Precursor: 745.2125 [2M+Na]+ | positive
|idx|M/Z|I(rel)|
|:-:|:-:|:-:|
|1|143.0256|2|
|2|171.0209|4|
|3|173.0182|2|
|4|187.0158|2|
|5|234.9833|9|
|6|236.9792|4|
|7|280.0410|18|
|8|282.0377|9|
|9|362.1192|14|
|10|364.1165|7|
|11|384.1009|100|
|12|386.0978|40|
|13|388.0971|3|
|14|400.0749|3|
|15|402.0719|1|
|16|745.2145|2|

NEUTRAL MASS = 361.1115
FORMULA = C16H24ClNO4S
FRAGMENTS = 280.0410 C10H15ClNO4S+, 171.0209 C8H8ClO2+
RDBE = 5
SMILES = CCN(C1CCCCC1)S(=O)(=O)c1cc(OC)c(Cl)cc1OC
INSTRUMENT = Bruker timsTOF Pro 2
COLLISION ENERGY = 20/40/60 eV combined
CCS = 263.4
